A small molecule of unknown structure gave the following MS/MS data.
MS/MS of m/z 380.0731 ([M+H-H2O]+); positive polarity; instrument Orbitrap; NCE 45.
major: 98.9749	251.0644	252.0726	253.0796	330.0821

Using [M+H-H2O]+, the arithmetic 380.0731 + 17.0033 gives 397.0764 Da for M.
Of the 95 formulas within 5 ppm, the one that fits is C19H16ClN5OS (-0.1 ppm, RDBE 14).
Here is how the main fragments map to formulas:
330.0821 C18H12N5S+, loss of CH3Cl
253.0796 C15H13N2S+, loss of C4H2ClN3
252.0726 C15H12N2S+, loss of C4H3ClN3
251.0644 C15H11N2S+, loss of C4H4ClN3
Best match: CC(O)(C#Cc1ccc2c(c1)N(c1nc(N)ncc1Cl)CC2)c1nccs1 [C19H16ClN5OS]
Which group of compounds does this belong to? Organonitrogen compounds / Amines
